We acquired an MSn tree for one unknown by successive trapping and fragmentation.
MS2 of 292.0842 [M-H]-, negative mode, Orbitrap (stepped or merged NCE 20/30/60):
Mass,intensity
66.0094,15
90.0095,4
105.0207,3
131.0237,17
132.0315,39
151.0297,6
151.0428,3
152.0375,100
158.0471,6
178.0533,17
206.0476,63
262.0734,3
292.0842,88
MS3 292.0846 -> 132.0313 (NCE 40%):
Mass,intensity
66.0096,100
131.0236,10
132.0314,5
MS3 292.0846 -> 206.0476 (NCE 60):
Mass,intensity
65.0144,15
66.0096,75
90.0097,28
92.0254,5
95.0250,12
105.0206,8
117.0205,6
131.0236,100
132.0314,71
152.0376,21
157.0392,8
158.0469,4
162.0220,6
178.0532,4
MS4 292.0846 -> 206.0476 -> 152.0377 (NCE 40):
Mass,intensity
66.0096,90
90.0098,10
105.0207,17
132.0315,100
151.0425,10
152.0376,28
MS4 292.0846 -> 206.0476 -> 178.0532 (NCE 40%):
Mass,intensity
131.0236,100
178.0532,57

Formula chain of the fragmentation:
C12H11FN5O3- -(C7H9FO3)-> C5H2N5-
C12H11FN5O3- -(CH7FO3)-> C11H4N5-
Anyone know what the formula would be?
C12H12FN5O3
Structure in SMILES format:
C#CC1(CO)OC(n2cnc3c(N)nc(F)nc32)CC1O
What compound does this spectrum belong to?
Islatravir
